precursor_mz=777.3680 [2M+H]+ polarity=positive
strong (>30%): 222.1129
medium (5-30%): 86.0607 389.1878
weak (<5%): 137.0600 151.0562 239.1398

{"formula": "C21H25FN2O4", "fragments": "222.1129 C12H16NO3+; 86.0607 C4H8NO+", "name": "N-ethyl-2-(4-{[(6-fluoro-3,4-dihydro-2H-1-benzopyran-4-yl)amino]methyl}-2-methoxyphenoxy)acetamide", "smiles": "CCNC(=O)COc1ccc(CNC2CCOc3ccc(F)cc32)cc1OC", "instrument": "Bruker timsTOF Pro 2", "collision_energy": "20/40/60 eV combined", "ccs": "266.0"}
